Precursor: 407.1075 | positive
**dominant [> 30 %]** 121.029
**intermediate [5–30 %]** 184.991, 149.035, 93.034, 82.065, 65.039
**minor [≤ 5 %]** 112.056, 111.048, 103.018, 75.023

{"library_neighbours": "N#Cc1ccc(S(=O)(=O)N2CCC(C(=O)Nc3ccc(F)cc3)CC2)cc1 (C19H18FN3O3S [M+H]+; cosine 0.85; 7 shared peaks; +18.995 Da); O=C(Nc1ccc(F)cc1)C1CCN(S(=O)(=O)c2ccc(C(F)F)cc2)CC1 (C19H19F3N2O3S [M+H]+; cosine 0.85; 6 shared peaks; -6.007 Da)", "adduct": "[M+H]+", "formula": "C19H19FN2O5S", "fragments": "121.029 C7H5O2+; 82.065 C5H8N+; 65.039 C5H5+", "rdbe": "11", "smiles": "O=C(O)c1ccc(S(=O)(=O)N2CCC(C(=O)Nc3ccc(F)cc3)CC2)cc1", "instrument": "Bruker timsTOF Pro 2", "collision_energy": "60 eV", "ccs": "193.8"}
